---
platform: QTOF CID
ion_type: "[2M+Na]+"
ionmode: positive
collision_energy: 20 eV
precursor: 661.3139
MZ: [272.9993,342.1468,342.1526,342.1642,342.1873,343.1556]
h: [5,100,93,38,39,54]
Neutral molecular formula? C13H20F3N5O. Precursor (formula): C26H40F6N10NaO2+. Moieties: tertiary amine; urea; piperazine; imidazole; trifluoromethyl. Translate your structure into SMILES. CN(CC(F)(F)F)C(=O)N1CCN(C)C(c2nccn2C)C1.
